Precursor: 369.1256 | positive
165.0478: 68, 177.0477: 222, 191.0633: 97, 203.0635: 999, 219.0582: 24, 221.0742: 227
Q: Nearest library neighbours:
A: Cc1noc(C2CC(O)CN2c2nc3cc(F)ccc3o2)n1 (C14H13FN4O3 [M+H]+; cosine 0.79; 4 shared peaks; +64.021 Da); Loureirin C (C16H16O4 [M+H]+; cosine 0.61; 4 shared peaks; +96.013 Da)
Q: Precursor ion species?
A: [M+H]+
Q: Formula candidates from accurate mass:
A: C15H20F4N2O2S (+0.4 ppm), C14H22ClF5O3 (+1.5 ppm), C21H21O4P (+1.6 ppm), C20H20N2O3S (-3.1 ppm), C17H21ClF4O2 (+4.6 ppm); 59 CHNOPSFCl formulas within 5 ppm
Q: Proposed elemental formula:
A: C20H20N2O3S
Q: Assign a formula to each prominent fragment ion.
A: 221.0742 C11H13N2OS+; 203.0635 C11H11N2S+; 191.0633 C10H11N2S+; 177.0477 C9H9N2S+; 165.0478 C8H9N2S+
Q: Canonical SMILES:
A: Cc1cccc2sc(N3CC(OC(=O)C(C)Oc4ccccc4)C3)nc12
Q: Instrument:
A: Orbitrap ID-X
Q: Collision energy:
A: 30% (normalized)
